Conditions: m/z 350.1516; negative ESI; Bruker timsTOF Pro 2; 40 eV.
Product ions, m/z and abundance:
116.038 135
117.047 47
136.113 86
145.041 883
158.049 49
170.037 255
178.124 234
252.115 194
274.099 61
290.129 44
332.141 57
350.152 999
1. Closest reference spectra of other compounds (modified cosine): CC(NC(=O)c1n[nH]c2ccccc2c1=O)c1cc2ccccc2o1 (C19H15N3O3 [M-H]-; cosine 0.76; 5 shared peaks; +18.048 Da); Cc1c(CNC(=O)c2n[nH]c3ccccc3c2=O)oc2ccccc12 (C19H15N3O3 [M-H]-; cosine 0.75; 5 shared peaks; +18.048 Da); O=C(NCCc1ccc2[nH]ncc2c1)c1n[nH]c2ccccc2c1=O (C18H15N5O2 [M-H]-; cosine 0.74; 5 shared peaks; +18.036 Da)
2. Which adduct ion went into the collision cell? [M-H]-
3. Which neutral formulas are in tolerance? C13H21N9OS (-0.3 ppm), C20H21N3O3 (+1.7 ppm), C13H26N3O6P (+8.4 ppm); 54 CHNOPSFCl formulas within 10 ppm
4. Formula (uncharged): C20H21N3O3
5. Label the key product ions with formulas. 178.124 C11H16NO-; 170.037 C9H4N3O-; 145.041 C8H5N2O-
6. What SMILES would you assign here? Cc1ccc(C2CCCCCN2C(=O)c2n[nH]c3ccccc3c2=O)o1
7. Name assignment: 3-[2-(5-methylfuran-2-yl)azepane-1-carbonyl]-1,4-dihydrocinnolin-4-one
